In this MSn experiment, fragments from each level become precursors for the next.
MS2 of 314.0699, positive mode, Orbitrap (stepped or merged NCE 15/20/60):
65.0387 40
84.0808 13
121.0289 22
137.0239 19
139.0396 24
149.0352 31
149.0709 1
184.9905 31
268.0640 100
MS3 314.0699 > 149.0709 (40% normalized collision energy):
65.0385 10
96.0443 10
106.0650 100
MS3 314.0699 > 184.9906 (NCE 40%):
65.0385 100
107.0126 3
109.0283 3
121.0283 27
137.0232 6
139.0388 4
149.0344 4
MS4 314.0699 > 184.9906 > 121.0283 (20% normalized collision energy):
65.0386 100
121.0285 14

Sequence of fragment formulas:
C13H16NO6S+ -(C6H11NO2)-> C7H5O4S+ -(O2S)-> C7H5O2+
adduct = [M+H]+
formula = C13H15NO6S
smiles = CC1CCC(C(=O)O)N1S(=O)(=O)c1ccc2c(c1)OCO2
